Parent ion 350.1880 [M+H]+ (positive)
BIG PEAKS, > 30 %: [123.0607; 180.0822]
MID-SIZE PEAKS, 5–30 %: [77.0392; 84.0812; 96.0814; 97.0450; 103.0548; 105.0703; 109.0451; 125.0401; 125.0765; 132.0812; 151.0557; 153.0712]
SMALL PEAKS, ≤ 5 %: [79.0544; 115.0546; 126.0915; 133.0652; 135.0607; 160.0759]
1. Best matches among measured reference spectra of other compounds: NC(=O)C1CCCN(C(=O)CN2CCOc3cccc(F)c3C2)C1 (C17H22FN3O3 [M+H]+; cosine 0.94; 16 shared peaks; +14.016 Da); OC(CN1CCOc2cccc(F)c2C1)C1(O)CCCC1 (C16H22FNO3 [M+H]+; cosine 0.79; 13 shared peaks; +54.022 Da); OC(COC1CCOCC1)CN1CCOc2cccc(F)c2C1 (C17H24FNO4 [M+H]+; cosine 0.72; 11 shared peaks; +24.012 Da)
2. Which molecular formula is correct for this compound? C18H24FN3O3
3. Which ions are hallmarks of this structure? 109.0451 = fluorobenzyl; 84.0812 = tetrahydropyridinium (piperidine type)
4. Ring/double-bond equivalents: 8
5. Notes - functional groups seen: amide, tertiary amine, benzene ring, piperidine, aryl fluoride
6. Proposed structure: CC(=O)NC1CCCN(C(=O)CN2CCOc3cccc(F)c3C2)C1
7. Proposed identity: N-{1-[2-(6-fluoro-2,3,4,5-tetrahydro-1,4-benzoxazepin-4-yl)acetyl]piperidin-3-yl}acetamide
8. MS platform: Bruker timsTOF Pro 2
9. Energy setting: 60 eV
10. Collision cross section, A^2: 178.2
